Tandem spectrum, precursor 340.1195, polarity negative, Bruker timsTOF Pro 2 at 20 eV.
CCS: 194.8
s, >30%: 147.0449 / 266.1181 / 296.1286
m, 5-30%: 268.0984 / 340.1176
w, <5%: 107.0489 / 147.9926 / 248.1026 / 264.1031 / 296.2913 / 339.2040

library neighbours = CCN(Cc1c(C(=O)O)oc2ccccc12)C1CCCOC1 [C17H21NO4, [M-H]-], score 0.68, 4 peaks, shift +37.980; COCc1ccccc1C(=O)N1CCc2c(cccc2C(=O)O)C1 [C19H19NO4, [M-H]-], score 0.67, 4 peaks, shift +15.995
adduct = [M-H]-
candidate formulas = C10H21F2N7S2 (0.0 ppm), C15H15F4N5 (+1.2 ppm), C19H19NO5 (+1.3 ppm), C13H25Cl2N3O3 (-1.5 ppm); 61 CHNOPSFCl formulas within 10 ppm
formula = C19H19NO5
precursor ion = C19H18NO5-
neutral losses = CO2 (carbon dioxide) to 296.1286
smiles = Cc1ccc(C2COCCN2Cc2c(C(=O)O)oc3ccccc23)o1
